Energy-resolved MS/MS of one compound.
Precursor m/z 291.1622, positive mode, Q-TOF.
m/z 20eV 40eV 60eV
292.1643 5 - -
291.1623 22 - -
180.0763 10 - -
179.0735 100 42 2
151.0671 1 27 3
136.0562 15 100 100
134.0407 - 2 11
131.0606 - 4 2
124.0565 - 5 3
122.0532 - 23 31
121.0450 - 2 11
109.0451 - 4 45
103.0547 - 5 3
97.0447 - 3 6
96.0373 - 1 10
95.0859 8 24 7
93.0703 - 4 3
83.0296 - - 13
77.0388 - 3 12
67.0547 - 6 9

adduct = [M+H]+
fragments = 179.0735 C8H8FN4+, 109.0451 C7H6F+, 95.0859 C7H11+, 77.0388 C6H5+
formula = C15H19FN4O
smiles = Cc1cc(-c2nnn(CC3(O)CCCCC3)n2)ccc1F
